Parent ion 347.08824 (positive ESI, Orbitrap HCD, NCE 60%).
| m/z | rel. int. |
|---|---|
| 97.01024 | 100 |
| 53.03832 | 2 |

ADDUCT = [M+H]+
FORMULA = C17H18N2O2S2
PRECURSOR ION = C17H19N2O2S2+
FRAGMENTS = 97.01024 C5H5S+
SMILES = CCCN(Cc1ccsc1)S(=O)(=O)c1cccc2cccnc12
